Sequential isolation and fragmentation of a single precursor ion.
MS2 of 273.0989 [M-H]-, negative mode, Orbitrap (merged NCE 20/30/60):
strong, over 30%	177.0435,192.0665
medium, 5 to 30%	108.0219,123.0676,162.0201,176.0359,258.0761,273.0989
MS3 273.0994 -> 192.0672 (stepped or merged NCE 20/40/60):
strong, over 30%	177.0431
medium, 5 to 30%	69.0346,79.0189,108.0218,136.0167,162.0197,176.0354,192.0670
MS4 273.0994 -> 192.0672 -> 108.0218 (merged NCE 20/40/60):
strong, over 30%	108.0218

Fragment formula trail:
C13H13N4O3- -(C3H3N3)-> C10H10NO3- -(C4H6NO)-> C6H4O2-
- Proposed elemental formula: C13H14N4O3
- Predicted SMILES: c1(C(=O)N2CCn3cnnc3C2)cc(OC)ccc1O
